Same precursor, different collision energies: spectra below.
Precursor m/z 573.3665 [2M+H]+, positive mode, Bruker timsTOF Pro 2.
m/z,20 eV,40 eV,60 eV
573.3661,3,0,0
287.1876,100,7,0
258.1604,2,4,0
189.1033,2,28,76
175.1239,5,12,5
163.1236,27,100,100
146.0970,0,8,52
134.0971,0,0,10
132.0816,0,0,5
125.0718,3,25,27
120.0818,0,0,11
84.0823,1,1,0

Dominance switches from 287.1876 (C16H23N4O+) to 163.1236 (C10H15N2+) across the collision energy range.
FORMULA: C16H22N4O
SMILES: CN1CCN(C(=O)NC2C3CNCC32)Cc2ccccc21
NAME: N-[(1R,5S,6R)-3-azabicyclo[3.1.0]hexan-6-yl]-1-methyl-2,3,4,5-tetrahydro-1H-1,4-benzodiazepine-4-carboxamide
